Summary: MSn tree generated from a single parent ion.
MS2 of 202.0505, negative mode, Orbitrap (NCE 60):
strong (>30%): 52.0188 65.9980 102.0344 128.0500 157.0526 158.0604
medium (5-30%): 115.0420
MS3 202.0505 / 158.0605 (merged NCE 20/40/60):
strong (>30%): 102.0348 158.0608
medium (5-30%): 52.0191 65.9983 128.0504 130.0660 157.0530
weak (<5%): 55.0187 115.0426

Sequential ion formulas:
C11H8NO3-, minus CO2 gives C10H8NO-
State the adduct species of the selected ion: [M-H]-
What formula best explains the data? C11H9NO3
Proposed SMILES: c1ccc2c(c1)c(=O)cc(C(=O)O)n2C
